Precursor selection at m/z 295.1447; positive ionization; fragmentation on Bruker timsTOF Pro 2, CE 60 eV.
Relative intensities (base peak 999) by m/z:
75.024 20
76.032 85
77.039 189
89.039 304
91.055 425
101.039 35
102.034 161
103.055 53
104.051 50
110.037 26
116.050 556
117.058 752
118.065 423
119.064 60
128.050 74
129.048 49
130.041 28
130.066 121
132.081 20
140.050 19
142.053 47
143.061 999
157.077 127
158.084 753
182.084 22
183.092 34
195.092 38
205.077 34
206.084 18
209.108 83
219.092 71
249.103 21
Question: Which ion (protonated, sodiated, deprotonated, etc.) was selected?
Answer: [M+H]+
Question: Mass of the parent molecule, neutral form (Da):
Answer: 294.1368
Question: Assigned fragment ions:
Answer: 158.084 C10H10N2+; 143.061 C9H7N2+; 91.055 C7H7+; 89.039 C7H5+; 77.039 C6H5+
Question: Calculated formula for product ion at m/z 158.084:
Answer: C10H10N2+
Question: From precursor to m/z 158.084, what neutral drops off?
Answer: C8H9O2
Question: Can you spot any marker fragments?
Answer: 77.039 = phenyl
Question: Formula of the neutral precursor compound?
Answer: C18H18N2O2
Question: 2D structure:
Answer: CCOc1ccccc1OCc1nc(C)c2ccccc2n1
